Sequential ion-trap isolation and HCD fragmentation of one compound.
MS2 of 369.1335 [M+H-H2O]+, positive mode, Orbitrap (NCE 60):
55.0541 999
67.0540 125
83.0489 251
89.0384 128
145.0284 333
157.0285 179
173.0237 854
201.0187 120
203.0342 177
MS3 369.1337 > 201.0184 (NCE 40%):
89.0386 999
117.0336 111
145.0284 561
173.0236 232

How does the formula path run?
C21H21O6+ -(C10H16O2)-> C11H5O4+
Q: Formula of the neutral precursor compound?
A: C21H22O7
Q: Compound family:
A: Furanocoumarins
Q: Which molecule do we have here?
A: Tomasin
Q: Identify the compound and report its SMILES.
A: CC=C(C)C(=O)OC(COc1c2occc2cc2ccc(=O)oc12)C(C)(C)O
